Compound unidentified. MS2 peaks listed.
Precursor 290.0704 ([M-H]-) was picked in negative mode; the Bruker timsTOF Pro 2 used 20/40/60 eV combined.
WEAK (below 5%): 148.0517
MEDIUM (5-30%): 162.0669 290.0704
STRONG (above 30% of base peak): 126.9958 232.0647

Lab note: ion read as [M-H]-, so M = 290.0704 + 1.0073 = 291.0777 Da.
45 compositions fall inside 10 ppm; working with C14H14ClN3O2 (+0.8 ppm; RDBE 9).
So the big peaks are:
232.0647 C12H11ClN3-, loss of C2H2O2
162.0669 C8H8N3O-, loss of C6H5ClO
148.0517 C7H6N3O-, loss of C7H7ClO
126.9958 C6H4ClO-, loss of C8H9N3O
Note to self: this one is O=C(COc1ccc(Cl)cc1)Nc1cc(C2CC2)n[nH]1, C14H14ClN3O2.
